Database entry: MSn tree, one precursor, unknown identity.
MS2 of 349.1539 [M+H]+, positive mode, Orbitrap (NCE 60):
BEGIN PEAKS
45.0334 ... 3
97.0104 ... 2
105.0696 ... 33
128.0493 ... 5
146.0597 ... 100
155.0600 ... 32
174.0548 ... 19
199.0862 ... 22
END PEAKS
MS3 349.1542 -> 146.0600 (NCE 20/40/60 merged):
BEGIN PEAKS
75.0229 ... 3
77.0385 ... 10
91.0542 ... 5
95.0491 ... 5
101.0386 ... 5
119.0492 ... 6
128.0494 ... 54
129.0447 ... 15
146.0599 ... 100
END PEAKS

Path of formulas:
C21H21N2O3+ -(C12H13NO2)-> C9H8NO+
Suggest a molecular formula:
C21H20N2O3
Structure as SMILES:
Cc1ccc(CC(=O)OCCNC(=O)c2ccc3ccccc3n2)cc1
